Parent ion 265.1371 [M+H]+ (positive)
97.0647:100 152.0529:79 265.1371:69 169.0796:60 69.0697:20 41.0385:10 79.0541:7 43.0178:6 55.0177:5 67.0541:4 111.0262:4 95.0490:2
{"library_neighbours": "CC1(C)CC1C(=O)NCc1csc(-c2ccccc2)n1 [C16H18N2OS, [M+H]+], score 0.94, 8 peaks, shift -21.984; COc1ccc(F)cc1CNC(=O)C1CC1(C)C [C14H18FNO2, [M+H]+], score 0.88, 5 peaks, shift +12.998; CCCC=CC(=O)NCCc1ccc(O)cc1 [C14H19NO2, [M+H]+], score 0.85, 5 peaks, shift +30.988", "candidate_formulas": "C14H20N2OS (+0.7 ppm), C9H15F3N6 (-4.6 ppm), C11H18F2N2O3 (+4.8 ppm); 6 CHNOPSFCl formulas within 5 ppm", "formula": "C14H20N2OS", "fragments": "169.0796 C8H13N2S+, 152.0529 C8H10NS+, 97.0647 C6H9O+, 79.0541 C6H7+, 69.0697 C5H9+, 55.0177 C3H3O+, 43.0178 C2H3O+, 41.0385 C3H5+", "smiles": "CC1(C)CC1C(=O)NCc1nc2c(s1)CCCC2", "instrument": "Orbitrap ID-X", "collision_energy": "stepped or merged NCE 20/30/60"}
